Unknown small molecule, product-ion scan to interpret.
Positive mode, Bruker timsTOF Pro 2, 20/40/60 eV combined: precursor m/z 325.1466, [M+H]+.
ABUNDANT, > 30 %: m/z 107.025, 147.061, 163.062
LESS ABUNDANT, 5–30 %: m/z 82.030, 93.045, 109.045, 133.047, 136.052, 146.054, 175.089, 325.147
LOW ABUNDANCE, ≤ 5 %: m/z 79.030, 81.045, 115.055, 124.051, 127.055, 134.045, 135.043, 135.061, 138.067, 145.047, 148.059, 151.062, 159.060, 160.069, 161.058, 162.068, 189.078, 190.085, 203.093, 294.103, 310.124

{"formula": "C18H17FN4O", "smiles": "Cc1noc2ncnc(N3CC4(CCC4)C3c3ccc(F)cc3)c12"}
